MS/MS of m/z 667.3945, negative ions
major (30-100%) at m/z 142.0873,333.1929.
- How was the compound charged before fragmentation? [2M-H]-
- Determine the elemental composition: C17H26N4O3
- What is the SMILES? C1(C)CC(C(=O)O)CN(C(=O)NCc2c(C3CCC3)cnn2C)C1
- Name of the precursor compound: 1-{[(4-cyclobutyl-1-methyl-1H-pyrazol-5-yl)methyl]carbamoyl}-5-methylpiperidine-3-carboxylic acid
- Instrument: Bruker timsTOF Pro 2
- CE: 40 eV
- CCS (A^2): 255.4
